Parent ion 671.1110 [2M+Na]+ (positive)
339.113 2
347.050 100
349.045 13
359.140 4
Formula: C14H16N2O3S2
Instrument: Bruker timsTOF Pro 2
Collision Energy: 20 eV
Ccs: 256.7
